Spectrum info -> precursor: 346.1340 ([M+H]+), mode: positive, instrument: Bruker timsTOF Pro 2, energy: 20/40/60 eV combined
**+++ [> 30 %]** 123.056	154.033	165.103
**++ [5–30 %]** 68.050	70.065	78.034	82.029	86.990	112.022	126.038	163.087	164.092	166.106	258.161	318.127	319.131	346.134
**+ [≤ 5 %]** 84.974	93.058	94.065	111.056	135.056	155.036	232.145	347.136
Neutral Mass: 345.1259
Candidate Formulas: C16H19N5O2S (+2.3 ppm), C12H27NO6S2 (-3.6 ppm), C10H21F2N5O4S (-4.4 ppm), C9H22ClFN7O2P (+6.4 ppm); 67 CHNOPSFCl formulas within 10 ppm
Formula: C16H19N5O2S
Fragments: 165.103 C9H13N2O+, 163.087 C9H11N2O+, 123.056 C6H7N2O+
Smiles: O=C(c1cnns1)N1CCC(Oc2cccnc2N2CCCC2)C1
Name: 2-(pyrrolidin-1-yl)-3-{[1-(1,2,3-thiadiazole-5-carbonyl)pyrrolidin-3-yl]oxy}pyridine
